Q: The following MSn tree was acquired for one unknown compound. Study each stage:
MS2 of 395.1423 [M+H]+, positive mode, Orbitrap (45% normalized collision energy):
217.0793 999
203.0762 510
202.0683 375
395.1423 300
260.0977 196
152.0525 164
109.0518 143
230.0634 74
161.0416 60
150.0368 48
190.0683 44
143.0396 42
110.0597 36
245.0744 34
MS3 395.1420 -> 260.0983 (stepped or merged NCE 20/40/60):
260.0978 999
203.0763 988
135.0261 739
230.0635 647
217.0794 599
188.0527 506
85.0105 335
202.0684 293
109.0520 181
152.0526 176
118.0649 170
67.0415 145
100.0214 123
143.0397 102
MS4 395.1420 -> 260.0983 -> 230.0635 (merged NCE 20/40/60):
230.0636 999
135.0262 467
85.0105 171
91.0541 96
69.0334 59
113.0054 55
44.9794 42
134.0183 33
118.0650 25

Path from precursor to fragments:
C22H23N2O3S+ -(C8H7O2)-> C14H16N2OS+ -(CH4N)-> C13H12NOS+
Best-fit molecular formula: C22H22N2O3S
Enter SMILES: CC(=O)c1ccc(OCC(=O)NCc2sc(-c3ccccc3C)nc2C)cc1
